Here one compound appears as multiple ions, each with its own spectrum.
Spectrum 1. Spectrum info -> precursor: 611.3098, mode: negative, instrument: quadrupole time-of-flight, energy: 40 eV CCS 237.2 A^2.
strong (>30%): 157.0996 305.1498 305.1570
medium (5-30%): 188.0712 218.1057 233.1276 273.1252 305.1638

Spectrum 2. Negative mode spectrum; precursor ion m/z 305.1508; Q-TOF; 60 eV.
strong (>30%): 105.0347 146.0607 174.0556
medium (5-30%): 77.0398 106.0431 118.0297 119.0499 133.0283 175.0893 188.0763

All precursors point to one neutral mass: 306.1585 from 611.3098 as [2M-H]-; 306.1581 from 305.1508 as [M-H]-.
MolecularFormula: C16H22N2O4. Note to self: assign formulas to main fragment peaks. from the [2M-H]- precursor, 305.1498 C16H21N2O4-, 273.1252 C15H17N2O3-, 233.1276 C13H17N2O2-, 188.0712 C11H10NO2-, 157.0996 C7H13N2O2-. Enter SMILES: COc1ccc(CC(=O)N2CCN(CCC(=O)O)CC2)cc1.
